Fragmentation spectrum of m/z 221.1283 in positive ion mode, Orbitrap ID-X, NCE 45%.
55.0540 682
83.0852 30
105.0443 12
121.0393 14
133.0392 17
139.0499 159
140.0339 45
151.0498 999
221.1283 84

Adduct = [M+H]+
Candidate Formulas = C12H16N2O2 (-0.7 ppm), C7H17ClN6 (+3.2 ppm)
Formula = C12H16N2O2
Fragments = 151.0498 C7H7N2O2+, 139.0499 C6H7N2O2+, 55.0540 C4H7+
Smiles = N1(c2cc(C(=O)O)ccn2)CCCC1CC
